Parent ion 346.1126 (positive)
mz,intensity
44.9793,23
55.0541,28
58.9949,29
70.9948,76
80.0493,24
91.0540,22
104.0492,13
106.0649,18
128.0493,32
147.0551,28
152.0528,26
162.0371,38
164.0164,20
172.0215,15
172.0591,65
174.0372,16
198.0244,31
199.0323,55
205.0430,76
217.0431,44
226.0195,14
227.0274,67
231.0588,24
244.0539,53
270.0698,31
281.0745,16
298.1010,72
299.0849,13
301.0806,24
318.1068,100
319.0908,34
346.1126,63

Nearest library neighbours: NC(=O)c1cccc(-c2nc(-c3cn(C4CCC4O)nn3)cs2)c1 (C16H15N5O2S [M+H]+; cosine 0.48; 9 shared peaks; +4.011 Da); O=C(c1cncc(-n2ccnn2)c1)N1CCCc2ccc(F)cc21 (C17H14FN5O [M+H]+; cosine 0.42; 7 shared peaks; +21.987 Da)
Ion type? [M+H]+
Which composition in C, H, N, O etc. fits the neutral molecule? C16H16FN5OS
Peak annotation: 205.0430 C10H9N2OS+; 162.0371 C9H8NS+; 55.0541 C4H7+
Identify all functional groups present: amide, benzene ring, thiazole
Resolved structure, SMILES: NC(=O)c1cccc(-c2nc(-c3cn(CCCCF)nn3)cs2)c1
Instrument: Orbitrap ID-X, MSn scans merged into one pseudo-MS2
Which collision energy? stepped or merged NCE 20/30/40/60
